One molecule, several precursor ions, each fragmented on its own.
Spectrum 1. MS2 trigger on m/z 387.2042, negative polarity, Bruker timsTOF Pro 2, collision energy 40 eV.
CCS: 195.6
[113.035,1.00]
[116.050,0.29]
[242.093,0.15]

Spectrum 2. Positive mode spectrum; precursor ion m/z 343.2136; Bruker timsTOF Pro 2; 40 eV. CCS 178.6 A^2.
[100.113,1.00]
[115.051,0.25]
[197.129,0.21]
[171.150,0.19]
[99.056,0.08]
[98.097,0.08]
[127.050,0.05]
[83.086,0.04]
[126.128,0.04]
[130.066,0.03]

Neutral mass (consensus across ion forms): 342.2060 from 387.2042 as [M+HCOO]-, 342.2063 from 343.2136 as [M+H]+
Q: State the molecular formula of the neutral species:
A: C19H26N4O2
Q: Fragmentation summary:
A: from the [M+HCOO]- precursor, 242.093 C13H12N3O2-, 116.050 C8H6N-, 113.035 C4H5N2O2-
Q: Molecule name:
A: 3-[2-(3-cyanophenyl)ethyl]-1-[1-(2-methylpiperidin-1-yl)-1-oxopropan-2-yl]urea
Q: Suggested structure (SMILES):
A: CC(NC(=O)NCCc1cccc(C#N)c1)C(=O)N1CCCCC1C
